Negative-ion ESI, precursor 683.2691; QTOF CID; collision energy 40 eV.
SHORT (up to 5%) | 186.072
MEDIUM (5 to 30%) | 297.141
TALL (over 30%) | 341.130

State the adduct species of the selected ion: [2M-H]-
Which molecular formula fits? C19H19FN2O3
Identify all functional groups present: carboxylic acid; amide; benzene ring; pyridine; piperidine; aryl fluoride
SMILES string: O=C(O)C1CCCN(C(=O)c2cc(C3CC3)nc3ccc(F)cc23)C1
